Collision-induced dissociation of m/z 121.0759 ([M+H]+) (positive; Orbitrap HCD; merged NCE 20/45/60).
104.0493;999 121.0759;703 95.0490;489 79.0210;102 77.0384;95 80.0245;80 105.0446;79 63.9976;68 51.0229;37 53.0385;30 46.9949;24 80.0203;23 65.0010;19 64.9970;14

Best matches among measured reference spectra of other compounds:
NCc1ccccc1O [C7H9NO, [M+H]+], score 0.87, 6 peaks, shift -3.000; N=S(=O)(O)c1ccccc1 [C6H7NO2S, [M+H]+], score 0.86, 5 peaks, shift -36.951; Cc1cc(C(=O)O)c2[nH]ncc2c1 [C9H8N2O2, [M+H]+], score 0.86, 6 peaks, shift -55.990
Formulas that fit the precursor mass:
C7H8N2 (-1.0 ppm)
What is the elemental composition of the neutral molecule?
C7H8N2
Elemental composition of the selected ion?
C7H9N2+
Note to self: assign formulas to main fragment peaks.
104.0493 C7H6N+; 77.0384 C6H5+
What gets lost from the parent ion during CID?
H3N (ammonia) to 104.0493
Is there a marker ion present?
77.0384 = phenyl
Groups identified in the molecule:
benzene ring
Which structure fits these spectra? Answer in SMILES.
N=C(N)c1ccccc1
Identity:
benzamidine
